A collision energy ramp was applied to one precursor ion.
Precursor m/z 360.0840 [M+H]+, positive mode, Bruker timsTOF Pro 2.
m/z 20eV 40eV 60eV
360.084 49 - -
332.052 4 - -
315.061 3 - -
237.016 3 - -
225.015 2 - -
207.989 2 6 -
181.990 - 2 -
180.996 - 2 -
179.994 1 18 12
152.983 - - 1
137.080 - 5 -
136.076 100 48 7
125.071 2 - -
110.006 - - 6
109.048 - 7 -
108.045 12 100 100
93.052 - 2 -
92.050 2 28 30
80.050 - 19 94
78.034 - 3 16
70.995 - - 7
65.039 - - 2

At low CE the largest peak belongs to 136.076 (C8H10NO+); by high CE, 108.045 (C6H6NO+) is largest.
1. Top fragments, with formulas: 179.994 C8H6NS2+, 136.076 C8H10NO+, 108.045 C6H6NO+, 92.050 C6H6N+, 80.050 C5H6N+, 78.034 C5H4N+
2. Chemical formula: C17H17N3O2S2
3. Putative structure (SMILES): CCOc1ncccc1CNC(=O)Cc1csc(-c2ccsc2)n1
